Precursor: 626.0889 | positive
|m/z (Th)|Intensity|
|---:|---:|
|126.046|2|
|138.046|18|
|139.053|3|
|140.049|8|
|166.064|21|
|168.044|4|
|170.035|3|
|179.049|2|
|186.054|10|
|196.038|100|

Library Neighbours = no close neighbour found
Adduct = [M+H]+
Neutral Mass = 625.0815
Formula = C26H17ClF9N3O3
Rdbe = 15
Class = Benzenoids > Naphthalenes > Naphthalenecarboxylic acids and derivatives
Smiles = O=C(CNC(=O)c1ccc(C2=NOC(c3cc(Cl)cc(C(F)(F)F)c3)(C(F)(F)F)C2)c2ccccc12)NCC(F)(F)F
Name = Afoxolaner
Instrument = Orbitrap ID-X
Collision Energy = NCE 60
